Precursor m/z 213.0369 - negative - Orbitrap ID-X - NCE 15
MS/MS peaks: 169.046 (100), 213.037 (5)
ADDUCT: [M-H]-
NEUTRAL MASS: 214.0442
FORMULA: C10H8F2O3
PRECURSOR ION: C10H7F2O3-
FRAGMENTS: 169.046 C9H7F2O-
RDBE: 6
SMILES: OC(=O)C1COc2c(F)cc(F)cc2C1
